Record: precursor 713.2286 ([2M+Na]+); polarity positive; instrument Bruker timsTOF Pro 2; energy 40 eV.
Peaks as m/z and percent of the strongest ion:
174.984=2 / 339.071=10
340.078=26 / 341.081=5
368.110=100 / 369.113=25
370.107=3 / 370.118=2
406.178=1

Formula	C19H20FNO2S
Precursor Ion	C38H40F2N2NaO4S2+
